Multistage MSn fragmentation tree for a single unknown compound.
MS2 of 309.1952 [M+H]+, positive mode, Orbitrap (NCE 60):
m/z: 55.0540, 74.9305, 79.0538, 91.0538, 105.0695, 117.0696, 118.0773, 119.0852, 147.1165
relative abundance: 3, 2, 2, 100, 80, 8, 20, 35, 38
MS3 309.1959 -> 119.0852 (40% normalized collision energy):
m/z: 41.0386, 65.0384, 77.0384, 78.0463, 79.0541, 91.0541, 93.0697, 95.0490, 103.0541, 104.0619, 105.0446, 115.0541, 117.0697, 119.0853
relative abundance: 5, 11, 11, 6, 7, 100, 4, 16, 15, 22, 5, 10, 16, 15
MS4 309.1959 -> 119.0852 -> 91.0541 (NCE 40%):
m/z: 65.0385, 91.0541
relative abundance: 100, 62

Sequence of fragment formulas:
C20H25N2O+ -(C11H14N2O)-> C9H11+ -(C2H4)-> C7H7+
What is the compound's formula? C20H24N2O. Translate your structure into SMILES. CCC(C)c1ccc(Cn2c(C(C)O)nc3ccccc32)cc1.
